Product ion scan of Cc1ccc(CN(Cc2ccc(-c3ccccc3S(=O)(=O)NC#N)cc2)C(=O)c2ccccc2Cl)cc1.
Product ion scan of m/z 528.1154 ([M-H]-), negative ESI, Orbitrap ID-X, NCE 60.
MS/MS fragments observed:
[
#1 103.9681  64
#2 206.0846  8
#3 270.0459  100
#4 282.0336  4
#5 284.0490  10
#6 302.0361  6
#7 312.0446  8
#8 528.1143  9
]
